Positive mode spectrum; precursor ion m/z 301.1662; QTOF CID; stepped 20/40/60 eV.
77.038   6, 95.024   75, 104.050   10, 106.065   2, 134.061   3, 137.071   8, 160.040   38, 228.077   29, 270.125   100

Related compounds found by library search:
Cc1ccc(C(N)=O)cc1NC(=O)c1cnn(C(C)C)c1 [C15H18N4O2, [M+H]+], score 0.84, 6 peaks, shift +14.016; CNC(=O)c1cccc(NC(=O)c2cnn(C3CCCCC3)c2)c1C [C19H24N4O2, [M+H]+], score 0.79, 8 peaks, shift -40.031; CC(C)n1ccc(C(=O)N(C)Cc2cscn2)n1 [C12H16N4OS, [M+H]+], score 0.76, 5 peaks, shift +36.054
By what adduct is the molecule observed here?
[M+H]+
MolecularFormula:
C16H20N4O2
What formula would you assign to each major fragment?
270.125 C15H16N3O2+; 228.077 C12H10N3O2+; 160.040 C9H6NO2+; 137.071 C7H9N2O+; 134.061 C8H8NO+; 104.050 C7H6N+; 95.024 C4H3N2O+; 77.038 C6H5+
SMILES:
CCCn1nccc1C(=O)Nc1ccc(C)cc1C(=O)NC
